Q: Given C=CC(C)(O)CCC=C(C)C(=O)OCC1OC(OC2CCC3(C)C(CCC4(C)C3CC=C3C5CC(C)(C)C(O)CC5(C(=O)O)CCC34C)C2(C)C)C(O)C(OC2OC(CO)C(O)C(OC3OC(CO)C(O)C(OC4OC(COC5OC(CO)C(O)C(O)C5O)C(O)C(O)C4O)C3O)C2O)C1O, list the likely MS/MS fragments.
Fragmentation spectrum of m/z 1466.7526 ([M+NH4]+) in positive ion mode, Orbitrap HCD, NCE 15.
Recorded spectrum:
(311.1494 1.00), (473.2021 0.71), (167.1070 0.31), (121.1006 0.19),
(149.0961 0.19), (325.1145 0.16)
